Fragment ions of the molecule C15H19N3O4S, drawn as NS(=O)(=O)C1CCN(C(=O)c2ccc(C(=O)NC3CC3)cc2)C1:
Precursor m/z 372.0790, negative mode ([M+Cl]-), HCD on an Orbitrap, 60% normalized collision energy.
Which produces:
STRONG, 30-100%: 61.9704,79.9811
MEDIUM, 5-30%: 63.9622
